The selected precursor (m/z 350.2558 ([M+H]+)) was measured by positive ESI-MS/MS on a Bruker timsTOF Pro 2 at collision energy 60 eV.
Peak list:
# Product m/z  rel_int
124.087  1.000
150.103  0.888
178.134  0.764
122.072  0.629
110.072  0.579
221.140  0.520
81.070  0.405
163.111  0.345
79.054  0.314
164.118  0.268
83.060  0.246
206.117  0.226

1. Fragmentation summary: 178.134 C10H16N3+, 150.103 C8H12N3+, 124.087 C6H10N3+
2. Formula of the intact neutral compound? C18H31N5O2
3. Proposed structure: C(=O)(NCC1(COC)CCC1)NC1CCCN(c2cc(C)nn2C)C1
